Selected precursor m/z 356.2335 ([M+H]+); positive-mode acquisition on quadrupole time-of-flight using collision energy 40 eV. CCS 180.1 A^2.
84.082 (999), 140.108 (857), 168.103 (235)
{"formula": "C21H29N3O2", "diagnostic_ions": "84.082 = tetrahydropyridinium (piperidine type)", "smiles": "CCC(=O)N1CCCCC1C(=O)N1CCCN2c3ccccc3CC2C1"}
